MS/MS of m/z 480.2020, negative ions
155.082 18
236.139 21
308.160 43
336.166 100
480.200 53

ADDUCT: [M+Cl]-
CANDIDATE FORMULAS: C18H27F4N9 (+0.1 ppm), C22H31N5O5 (+0.2 ppm), C20H39ClF2NO3P (+0.4 ppm), C14H35N7O7S (+1.6 ppm), C15H28F5N9O (-2.5 ppm); 51 CHNOPSFCl formulas within 5 ppm
FORMULA: C22H31N5O5
FRAGMENTS: 155.082 C7H11N2O2-
SMILES: CC(C)CC(NC(=O)OCc1ccccc1)C(=O)NC(C(=O)NCC(=O)C=[N+]=[N-])C(C)C
NAME: Z-Lvg-chn2
INSTRUMENT: Orbitrap ID-X
COLLISION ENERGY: NCE 15
